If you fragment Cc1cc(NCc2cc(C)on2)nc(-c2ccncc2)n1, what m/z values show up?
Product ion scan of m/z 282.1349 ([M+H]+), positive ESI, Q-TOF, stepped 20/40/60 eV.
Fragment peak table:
strong (>30%): 105.045 [C6H5N2+] 199.098 [C11H11N4+] 282.136 [C15H16N5O+]
medium (5-30%): 158.072 [C9H8N3+] 159.079 170.072 [C10H8N3+] 171.079 187.098 [C10H11N4+]
weak (<5%): 79.042 [C5H5N+] 96.045 [C5H6NO+] 131.061 186.092 226.109 [C12H12N5+]
